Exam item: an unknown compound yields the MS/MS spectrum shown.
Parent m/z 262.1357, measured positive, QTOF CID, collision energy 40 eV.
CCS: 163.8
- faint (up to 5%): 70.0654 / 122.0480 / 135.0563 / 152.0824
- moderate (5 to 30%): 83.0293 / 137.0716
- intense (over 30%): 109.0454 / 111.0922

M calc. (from [M+H]+): 262.1357 - 1.0073 = 261.1284 Da
Formula: C14H16FN3O, +2.6 ppm, RDBE 8 (one of 12 candidates at 10 ppm).
Fragment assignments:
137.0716 C7H9N2O+, loss of C7H8FN
111.0922 C6H11N2+, loss of C8H6FNO
109.0454 C7H6F+, loss of C7H11N3O; fluorobenzyl
The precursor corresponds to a C14H16FN3O species with structure Cc1nn(C)c(C)c1C(=O)NCc1ccccc1F.
